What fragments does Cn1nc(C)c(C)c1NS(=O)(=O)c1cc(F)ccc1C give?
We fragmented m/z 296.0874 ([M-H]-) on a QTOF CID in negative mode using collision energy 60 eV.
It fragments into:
# mz | int | assignment
63.9622 | 8 | O2S-
89.0394 | 23 | C7H5-
109.0457 | 89 | C7H6F-
109.0643 | 52 | 
124.0877 | 30 | C6H10N3-
125.0412 | 12 | 
127.0019 | 100 | C6H4FS-
154.9969 | 68 | C7H4FOS-
Ion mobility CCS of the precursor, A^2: 161.4
